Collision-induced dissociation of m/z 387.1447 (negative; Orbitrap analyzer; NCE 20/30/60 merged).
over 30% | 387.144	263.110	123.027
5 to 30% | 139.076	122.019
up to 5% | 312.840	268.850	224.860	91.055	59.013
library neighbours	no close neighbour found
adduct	[M-H]-
formula	C22H28O2S2
precursor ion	C22H27O2S2-
fragments	263.110 C15H19O2S-; 139.076 C8H11O2-; 123.027 C7H7S-; 122.019 C7H6S-
diagnostic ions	59.013 = acetate or sugar cross-ring ion
rdbe	9
class	Fatty Acyls / Fatty acids and conjugates
groups	carboxylic acid, thioether, benzene ring
smiles	O=C(O)CCCCC(CCSCc1ccccc1)SCc1ccccc1
